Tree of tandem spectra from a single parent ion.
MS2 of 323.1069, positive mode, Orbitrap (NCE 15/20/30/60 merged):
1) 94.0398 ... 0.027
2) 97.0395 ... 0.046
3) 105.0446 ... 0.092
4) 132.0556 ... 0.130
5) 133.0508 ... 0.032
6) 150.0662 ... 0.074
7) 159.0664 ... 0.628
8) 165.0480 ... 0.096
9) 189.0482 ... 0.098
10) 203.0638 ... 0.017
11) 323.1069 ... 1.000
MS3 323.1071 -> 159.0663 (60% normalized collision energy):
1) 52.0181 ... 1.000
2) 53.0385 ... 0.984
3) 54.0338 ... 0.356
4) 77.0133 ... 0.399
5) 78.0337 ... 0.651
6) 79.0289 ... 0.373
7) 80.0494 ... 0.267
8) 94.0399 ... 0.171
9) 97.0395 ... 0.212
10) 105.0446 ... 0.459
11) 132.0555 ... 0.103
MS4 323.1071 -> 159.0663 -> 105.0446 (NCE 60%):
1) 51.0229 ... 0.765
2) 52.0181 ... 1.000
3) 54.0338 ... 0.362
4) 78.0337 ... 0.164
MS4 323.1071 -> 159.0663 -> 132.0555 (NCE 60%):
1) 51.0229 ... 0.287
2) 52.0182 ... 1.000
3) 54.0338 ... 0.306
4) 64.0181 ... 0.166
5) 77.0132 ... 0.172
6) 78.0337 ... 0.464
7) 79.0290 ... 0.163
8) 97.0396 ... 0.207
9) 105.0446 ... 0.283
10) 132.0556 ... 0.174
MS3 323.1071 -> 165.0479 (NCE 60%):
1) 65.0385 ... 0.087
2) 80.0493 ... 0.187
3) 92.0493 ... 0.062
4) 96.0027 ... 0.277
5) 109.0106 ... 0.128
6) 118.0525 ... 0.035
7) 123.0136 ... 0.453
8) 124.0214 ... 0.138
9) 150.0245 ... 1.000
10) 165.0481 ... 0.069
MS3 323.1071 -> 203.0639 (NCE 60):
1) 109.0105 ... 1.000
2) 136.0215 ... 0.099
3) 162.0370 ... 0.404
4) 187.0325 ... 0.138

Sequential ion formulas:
C16H15N6S+ -(C8H8N2S)-> C8H7N4+ -(C2H2N2)-> C6H5N2+
C16H15N6S+ -(C8H8N2S)-> C8H7N4+ -(CHN)-> C7H6N3+
C16H15N6S+ -(C8H6N4)-> C8H9N2S+
C16H15N6S+ -(C5H4N4)-> C11H11N2S+
adduct	[M+H]+
formula	C16H14N6S
smiles	CN(c1nc2ccccc2s1)C1CN(c2nccnc2C#N)C1
